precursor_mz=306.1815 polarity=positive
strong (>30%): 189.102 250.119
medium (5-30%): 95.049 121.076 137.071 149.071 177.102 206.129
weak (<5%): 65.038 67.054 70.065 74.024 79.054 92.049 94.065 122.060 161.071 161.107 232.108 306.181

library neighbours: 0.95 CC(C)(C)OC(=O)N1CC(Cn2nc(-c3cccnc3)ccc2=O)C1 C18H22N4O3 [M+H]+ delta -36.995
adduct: [M+H]+
neutral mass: 305.1739
formula: C16H23N3O3
smiles: C1Cc2cc(=O)n(CC3CN(C(=O)OC(C)(C)C)C3)nc2C1
instrument: Orbitrap ID-X, MSn scans merged into one pseudo-MS2
collision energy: merged NCE 15/20/40/60
